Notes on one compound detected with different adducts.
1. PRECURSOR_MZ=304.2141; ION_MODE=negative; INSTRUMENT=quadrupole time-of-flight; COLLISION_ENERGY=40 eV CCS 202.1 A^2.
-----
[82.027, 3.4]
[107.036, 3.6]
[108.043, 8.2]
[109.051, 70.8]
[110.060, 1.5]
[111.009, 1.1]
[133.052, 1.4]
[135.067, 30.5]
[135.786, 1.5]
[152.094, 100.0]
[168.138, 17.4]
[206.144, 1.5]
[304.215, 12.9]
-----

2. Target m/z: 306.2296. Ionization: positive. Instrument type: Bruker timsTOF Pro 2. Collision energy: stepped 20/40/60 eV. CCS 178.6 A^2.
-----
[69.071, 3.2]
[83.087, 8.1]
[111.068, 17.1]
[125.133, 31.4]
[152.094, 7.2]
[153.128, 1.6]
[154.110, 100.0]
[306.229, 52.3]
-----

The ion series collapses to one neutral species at 305.2214 from 304.2141 as [M-H]-, 305.2223 from 306.2296 as [M+H]+.
Q: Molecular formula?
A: C16H27N5O
Q: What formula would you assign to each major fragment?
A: from the [M+H]+ precursor, 154.110 C6H12N5+, 152.094 C6H10N5+, 125.133 C9H17+, 111.068 C4H7N4+, 83.087 C6H11+
Q: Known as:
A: 1-(1H-1,2,4-triazol-3-yl)-4-(3,3,5-trimethylcyclohexanecarbonyl)piperazine
Q: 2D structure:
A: CC1CC(C(=O)N2CCN(c3nc[nH]n3)CC2)CC(C)(C)C1
